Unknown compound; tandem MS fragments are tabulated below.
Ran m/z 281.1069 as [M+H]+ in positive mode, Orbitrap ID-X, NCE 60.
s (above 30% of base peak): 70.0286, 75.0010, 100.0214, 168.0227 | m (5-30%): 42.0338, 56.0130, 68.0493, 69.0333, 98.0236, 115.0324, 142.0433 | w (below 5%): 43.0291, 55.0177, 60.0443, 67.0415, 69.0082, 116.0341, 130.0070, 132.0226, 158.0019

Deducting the [M+H]+ adduct from the precursor gives 281.1069 - 1.0073 = 280.0996 Da.
Mass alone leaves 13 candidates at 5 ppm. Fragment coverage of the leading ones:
C12H16N4O2S +0.8 ppm, 99%
C10H18FN2O4P +2.9 ppm, 66%
C9H17FN4O3S -3.3 ppm, 88%
C7H17ClN8S +3.9 ppm, 64%
C9H14F2N4O4 +4.7 ppm, 63%
Chosen: C12H16N4O2S. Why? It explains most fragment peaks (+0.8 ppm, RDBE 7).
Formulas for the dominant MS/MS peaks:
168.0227 C6H6N3OS+, loss of C6H11NO
142.0433 C5H8N3S+, loss of C7H9NO2
70.0286 C3H4NO+, loss of C9H13N3OS
69.0333 C4H5O+, loss of C8H12N4OS
68.0493 C4H6N+, loss of C8H11N3O2S
56.0130 C2H2NO+, loss of C10H15N3OS
42.0338 C2H4N+, loss of C10H13N3O2S
It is rac-(1R,6R)-N-(3-cyclopropyl-1,2,4-thiadiazol-5-yl)-6-hydroxy-3-azabicyclo[4.1.0]heptane-3-carboxamide, C12H16N4O2S; SMILES string O=C(Nc1nc(C2CC2)ns1)N1CCC2(O)CC2C1.
